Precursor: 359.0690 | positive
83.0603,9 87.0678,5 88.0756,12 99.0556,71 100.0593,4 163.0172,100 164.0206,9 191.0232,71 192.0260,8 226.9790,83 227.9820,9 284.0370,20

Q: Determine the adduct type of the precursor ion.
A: [M+H]+
Q: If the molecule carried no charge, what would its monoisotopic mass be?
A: 358.0610
Q: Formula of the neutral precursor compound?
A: C12H14F4N2O4S
Q: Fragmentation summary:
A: 284.0370 C10H10F4NO2S+; 226.9790 C7H3F4O2S+; 163.0172 C4H7N2O3S+; 99.0556 C4H7N2O+; 88.0756 C4H10NO+
Q: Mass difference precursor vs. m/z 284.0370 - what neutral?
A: C2H5NO2
Q: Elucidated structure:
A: COCCN(CC(N)=O)S(=O)(=O)c1ccc(F)c(C(F)(F)F)c1
Q: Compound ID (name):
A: 2-[N-(2-methoxyethyl)-4-fluoro-3-(trifluoromethyl)benzenesulfonamido]acetamide
Q: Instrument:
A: Bruker timsTOF Pro 2
Q: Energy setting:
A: 40 eV
Q: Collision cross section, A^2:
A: 172.3
